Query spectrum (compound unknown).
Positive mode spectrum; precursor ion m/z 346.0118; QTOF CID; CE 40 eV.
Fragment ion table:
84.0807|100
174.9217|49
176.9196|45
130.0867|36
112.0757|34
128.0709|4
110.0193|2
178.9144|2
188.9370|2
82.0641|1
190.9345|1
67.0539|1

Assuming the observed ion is [M+H]+, M is 346.0118 - 1.0073 = 345.0045 Da.
Allowing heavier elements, C13H16BrNO3S fits at +3.2 ppm (RDBE 6).
Product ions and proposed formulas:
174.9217 C5H4BrS+, loss of C8H13NO3
130.0867 C6H12NO2+, loss of C7H5BrOS
128.0709 C6H10NO2+, loss of C7H7BrOS
112.0757 C6H10NO+, loss of C7H7BrO2S
84.0807 C5H10N+, loss of C8H7BrO3S
Fragment-to-structure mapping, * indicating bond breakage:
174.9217 *Cc1cc(Br)cs1
130.0867 *N1CCC(C)(C(=O)O)C1
128.0709 *N1CCC(C)(C(=O)O)C1
84.0807 *N1CCC(*)(C)C1
Annotation: CC1(C(=O)O)CCN(C(=O)CCc2cc(Br)cs2)C1, C13H16BrNO3S
